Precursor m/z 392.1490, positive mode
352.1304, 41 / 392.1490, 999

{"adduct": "[M+H]+", "neutral_mass": "391.1420", "formula": "C23H21NO5", "fragments": "352.1304 C21H20O5+", "class": "Isoflavonoids / Isoflav-2-enes", "groups": "nitrile, benzene ring", "smiles": "CCc1cc2c(=O)c(-c3ccc4c(c3)OCCCO4)c(C)oc2cc1OCC#N", "instrument": "Orbitrap ID-X", "collision_energy": "NCE 20%"}
